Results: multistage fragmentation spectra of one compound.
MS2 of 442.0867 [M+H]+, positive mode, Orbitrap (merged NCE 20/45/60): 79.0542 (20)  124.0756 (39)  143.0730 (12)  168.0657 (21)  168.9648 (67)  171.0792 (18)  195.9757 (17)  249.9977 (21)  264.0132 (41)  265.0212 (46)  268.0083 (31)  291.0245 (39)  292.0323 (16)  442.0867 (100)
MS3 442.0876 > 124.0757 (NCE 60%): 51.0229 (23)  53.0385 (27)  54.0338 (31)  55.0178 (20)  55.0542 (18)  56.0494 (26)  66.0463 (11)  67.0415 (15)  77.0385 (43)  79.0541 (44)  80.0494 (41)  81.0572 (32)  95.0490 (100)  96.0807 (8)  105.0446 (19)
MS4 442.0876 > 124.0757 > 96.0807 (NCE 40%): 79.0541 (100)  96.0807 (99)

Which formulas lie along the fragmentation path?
C20H21BrN5O2+ -(C13H11BrN4O)-> C7H10NO+ -(CO)-> C6H10N+
- Formula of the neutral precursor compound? C20H20BrN5O2
- Connectivity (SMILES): O=C(c1noc2c1CCCC2)N1CCn2c(Cc3cccc(Br)c3)nnc2C1
